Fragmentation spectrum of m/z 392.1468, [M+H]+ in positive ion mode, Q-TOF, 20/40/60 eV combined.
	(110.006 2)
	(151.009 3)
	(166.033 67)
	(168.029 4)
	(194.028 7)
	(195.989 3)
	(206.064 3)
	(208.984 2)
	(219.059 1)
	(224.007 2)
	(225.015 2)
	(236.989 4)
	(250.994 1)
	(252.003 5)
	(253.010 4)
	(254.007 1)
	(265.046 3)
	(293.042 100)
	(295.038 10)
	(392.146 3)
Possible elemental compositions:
C19H25N3O2S2 (+1.8 ppm), C16H23F6NOS (-2.4 ppm), C10H23ClFN7O6 (+3.3 ppm); 120 CHNOPSFCl formulas within 10 ppm
Best-fit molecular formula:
C19H25N3O2S2
Formula, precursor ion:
C19H26N3O2S2+
Predicted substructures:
amide, thioether, thiophene, pyrimidine
Which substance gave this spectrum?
N-cyclohexyl-2-{[6-ethyl-4-oxo-3-(prop-2-en-1-yl)-3H,4H-thieno[2,3-d]pyrimidin-2-yl]sulfanyl}acetamide
Structure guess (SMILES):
C=CCn1c(SCC(=O)NC2CCCCC2)nc2sc(CC)cc2c1=O
